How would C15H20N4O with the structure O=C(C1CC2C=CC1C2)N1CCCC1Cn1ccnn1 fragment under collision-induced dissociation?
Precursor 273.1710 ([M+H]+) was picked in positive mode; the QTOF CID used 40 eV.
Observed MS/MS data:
84.081 (100) <C5H10N+> | 121.065 (50) <C8H9O+> | 164.107 (46) <C10H14NO+> | 151.099 (38) <C7H11N4+> | 138.092 (37) <C8H12NO+> | 204.139 (33) <C13H18NO+> | 190.122 (27) <C12H16NO+> | 80.062 (24) <C6H8+>
